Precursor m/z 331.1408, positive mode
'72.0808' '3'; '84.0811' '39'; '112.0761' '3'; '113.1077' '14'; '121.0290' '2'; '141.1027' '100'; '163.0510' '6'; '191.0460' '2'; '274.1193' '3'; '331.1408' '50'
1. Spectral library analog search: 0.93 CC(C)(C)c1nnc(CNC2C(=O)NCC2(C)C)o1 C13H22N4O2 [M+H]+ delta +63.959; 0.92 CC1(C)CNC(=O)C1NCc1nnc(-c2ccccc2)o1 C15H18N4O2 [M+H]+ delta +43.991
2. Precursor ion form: [M+H]+
3. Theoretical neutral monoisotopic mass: 330.1328
4. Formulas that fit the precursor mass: C9H15F5N8 (-1.4 ppm), C17H14N8 (-1.9 ppm), C16H18N4O4 (+2.2 ppm), C13H22ClF3N2O2 (+4.0 ppm), C18H22ClF3 (-8.1 ppm); 55 CHNOPSFCl formulas within 10 ppm
5. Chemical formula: C16H18N4O4
6. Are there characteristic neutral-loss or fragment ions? 72.0808 = valine immonium
7. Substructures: lactam, secondary amine, benzene ring
8. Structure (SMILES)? CC1(C)CNC(=O)C1NCc1nc(-c2ccc3c(c2)OCO3)no1
9. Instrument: Bruker timsTOF Pro 2
10. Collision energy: 20/40/60 eV combined
11. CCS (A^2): 178.1
